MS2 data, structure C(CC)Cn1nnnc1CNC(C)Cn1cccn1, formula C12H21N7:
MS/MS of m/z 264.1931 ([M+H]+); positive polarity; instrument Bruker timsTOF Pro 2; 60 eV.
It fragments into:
"Product m/z","RelativeIntensity"
"109.0768","50"
"82.0656","5"
"81.0455","100"
"71.0363","7"
"70.0658","33"
"69.0455","24"
"67.0433","3"
